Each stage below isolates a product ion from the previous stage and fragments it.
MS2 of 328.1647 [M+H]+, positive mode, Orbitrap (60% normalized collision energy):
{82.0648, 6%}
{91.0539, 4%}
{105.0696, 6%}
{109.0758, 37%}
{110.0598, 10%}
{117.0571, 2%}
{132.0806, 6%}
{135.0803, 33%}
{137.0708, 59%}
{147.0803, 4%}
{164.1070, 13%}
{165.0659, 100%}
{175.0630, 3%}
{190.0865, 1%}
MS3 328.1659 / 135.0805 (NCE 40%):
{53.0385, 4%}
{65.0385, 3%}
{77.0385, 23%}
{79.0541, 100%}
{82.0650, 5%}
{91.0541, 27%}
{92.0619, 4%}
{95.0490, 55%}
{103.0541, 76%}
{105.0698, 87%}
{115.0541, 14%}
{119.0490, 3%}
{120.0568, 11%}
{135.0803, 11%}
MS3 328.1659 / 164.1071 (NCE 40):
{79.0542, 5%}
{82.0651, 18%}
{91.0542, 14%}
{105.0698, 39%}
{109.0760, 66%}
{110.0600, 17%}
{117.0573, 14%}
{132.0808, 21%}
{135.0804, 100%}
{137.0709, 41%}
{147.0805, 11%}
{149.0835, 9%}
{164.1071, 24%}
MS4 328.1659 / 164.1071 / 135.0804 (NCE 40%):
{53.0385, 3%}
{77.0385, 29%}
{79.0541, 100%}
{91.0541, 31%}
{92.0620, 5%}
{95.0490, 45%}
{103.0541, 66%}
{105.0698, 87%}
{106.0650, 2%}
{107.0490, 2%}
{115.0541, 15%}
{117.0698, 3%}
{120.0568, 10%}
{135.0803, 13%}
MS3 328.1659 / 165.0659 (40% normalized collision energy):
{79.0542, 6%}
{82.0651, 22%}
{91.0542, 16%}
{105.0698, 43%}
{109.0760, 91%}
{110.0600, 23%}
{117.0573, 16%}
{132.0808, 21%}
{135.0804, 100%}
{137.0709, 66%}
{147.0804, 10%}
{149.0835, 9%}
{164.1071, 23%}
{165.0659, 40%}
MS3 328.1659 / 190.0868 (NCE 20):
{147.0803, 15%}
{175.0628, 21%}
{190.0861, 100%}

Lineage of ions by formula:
C18H22N3O3+, minus C9H11N3O2 gives C9H11O+
C18H22N3O3+, minus C8H8N2O2 gives C10H14NO+, minus CH3N gives C9H11O+
C18H22N3O3+, minus C10H13NO gives C8H9N2O2+
C18H22N3O3+, minus C7H10N2O gives C11H12NO2+
1. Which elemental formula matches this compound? C18H21N3O3
2. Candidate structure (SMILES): C1c2cccc(OC)c2CCN1C(=O)Nc1c(C)ccn(C)c1=O
